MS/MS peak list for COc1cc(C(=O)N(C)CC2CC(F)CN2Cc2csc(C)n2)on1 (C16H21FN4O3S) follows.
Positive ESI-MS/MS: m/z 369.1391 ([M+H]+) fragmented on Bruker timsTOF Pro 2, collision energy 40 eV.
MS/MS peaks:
intense (30-100%): 112.022 [C5H6NS+] | moderate (5-30%): 70.996, 213.086 [C10H14FN2S+] | faint (0-5%): 100.022 [C4H6NS+], 193.080, 240.115 [C11H15FN3O2+]
CCS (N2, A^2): 182.0
